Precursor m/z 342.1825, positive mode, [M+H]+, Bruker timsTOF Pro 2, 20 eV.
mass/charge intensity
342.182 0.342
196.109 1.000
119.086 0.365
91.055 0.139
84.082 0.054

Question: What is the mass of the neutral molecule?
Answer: 341.1739
Question: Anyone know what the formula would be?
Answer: C19H23N3O3
Question: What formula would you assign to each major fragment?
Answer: 196.109 C9H14N3O2+, 119.086 C9H11+, 91.055 C7H7+, 84.082 C5H10N+
Question: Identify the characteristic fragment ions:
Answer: 91.055 = benzyl/tropylium, 84.082 = tetrahydropyridinium (piperidine type)
Question: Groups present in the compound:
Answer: amide; benzene ring; piperidine
Question: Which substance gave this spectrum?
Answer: N-[1-(2-phenylbutanoyl)piperidin-4-yl]-1,2-oxazole-3-carboxamide
Question: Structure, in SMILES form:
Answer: n1occc1C(=O)NC1CCN(C(=O)C(CC)c2ccccc2)CC1
